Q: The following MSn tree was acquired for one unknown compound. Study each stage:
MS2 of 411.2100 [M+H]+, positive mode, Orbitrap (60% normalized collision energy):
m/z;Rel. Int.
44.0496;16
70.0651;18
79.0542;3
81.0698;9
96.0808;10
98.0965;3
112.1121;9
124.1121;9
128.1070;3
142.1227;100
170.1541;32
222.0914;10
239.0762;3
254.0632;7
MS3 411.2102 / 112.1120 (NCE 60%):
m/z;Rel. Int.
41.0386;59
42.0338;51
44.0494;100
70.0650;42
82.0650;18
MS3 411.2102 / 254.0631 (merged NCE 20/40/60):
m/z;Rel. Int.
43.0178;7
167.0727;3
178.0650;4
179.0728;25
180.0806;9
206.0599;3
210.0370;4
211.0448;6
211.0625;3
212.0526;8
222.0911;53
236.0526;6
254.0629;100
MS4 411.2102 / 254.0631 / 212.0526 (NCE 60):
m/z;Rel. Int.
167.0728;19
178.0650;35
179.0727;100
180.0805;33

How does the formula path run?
C24H31N2O2S+, minus C17H17NO2S gives C7H14N+
C24H31N2O2S+, minus C9H19NO gives C15H12NOS+, minus C2H2O gives C13H10NS+
FORMULA	C24H30N2O2S
CLASS	Organoheterocyclic compounds > Benzothiazines > Phenothiazines
NAME	Piperacetazine
SMILES	C(CCN1CCC(CCO)CC1)N1c2ccccc2Sc2ccc(C(C)=O)cc21
